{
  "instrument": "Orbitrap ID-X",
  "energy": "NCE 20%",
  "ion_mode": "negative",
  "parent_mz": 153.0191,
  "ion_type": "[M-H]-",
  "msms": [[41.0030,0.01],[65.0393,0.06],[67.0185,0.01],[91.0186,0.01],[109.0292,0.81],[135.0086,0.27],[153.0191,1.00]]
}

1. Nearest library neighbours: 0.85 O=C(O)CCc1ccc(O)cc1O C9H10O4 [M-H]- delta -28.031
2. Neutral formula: C7H6O4
3. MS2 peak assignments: 135.0086 C7H3O3-, 109.0292 C6H5O2-, 65.0393 C5H5-
4. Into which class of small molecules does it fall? Benzene and substituted derivatives / Benzoic acids and derivatives
5. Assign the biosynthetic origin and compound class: Shikimates and Phenylpropanoids; Phenolic acids (C6-C1); Simple phenolic acids
6. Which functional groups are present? carboxylic acid; phenol; benzene ring
7. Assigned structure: O=C(O)c1c(O)cccc1O
8. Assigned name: 2,6-DIHYDROXYBENZOIC ACID
9. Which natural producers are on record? Olea europaea
